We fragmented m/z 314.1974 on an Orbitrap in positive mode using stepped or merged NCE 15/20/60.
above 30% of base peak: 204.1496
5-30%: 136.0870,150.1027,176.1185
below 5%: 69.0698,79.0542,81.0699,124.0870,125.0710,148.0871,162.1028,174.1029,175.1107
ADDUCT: [M+H]+
FORMULA: C17H23N5O
SMILES: CCc1cnc(N2CCC(COc3ccc(C)nn3)CC2)nc1
